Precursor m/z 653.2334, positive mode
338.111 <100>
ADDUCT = [2M+Na]+
NEUTRAL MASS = 315.1219
FORMULA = C16H17N3O4
RDBE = 10
INSTRUMENT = Bruker timsTOF Pro 2
COLLISION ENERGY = 20/40/60 eV combined
CCS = 238.2
